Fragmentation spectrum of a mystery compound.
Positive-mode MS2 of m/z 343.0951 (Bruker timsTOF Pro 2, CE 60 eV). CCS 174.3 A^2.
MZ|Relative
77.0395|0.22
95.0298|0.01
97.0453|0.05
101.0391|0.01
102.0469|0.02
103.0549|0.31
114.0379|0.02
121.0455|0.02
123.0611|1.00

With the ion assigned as [M+H]+, the free molecule has mass 343.0951 - 1.0073 = 342.0878.
Taking C15H19FN2O2S2 from the 100 candidates at 10 ppm (+1.8 ppm error, RDBE 7).
Interpreting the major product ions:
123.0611 C8H8F+, loss of C7H12N2O2S2
97.0453 C6H6F+, loss of C9H14N2O2S2
Pieces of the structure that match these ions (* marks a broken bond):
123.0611 *Cc1ccc(C)cc1F
97.0453 *c1ccc(*)c(F)c1
The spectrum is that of 1-(2-fluoro-4-methylphenyl)-N-methyl-N-[2-(5-methyl-1,3-thiazol-2-yl)ethyl]methanesulfonamide, C15H19FN2O2S2, SMILES Cc1ccc(CS(=O)(=O)N(C)CCc2ncc(C)s2)c(F)c1.
